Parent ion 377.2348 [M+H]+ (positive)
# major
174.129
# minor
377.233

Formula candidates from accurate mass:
C19H36O5S (-2.2 ppm), C23H28N4O (+3.2 ppm), C15H32N6O3S (+5.0 ppm), C17H33ClN4O3 (+9.1 ppm); 36 CHNOPSFCl formulas within 10 ppm
What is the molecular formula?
C23H28N4O
Report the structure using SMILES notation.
N1(c2ccccc2CN(C)C(C)C(=O)Nc2cccc(C#N)c2)CCCCC1
MS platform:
Bruker timsTOF Pro 2
CE:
20 eV
Collision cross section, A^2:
193.9
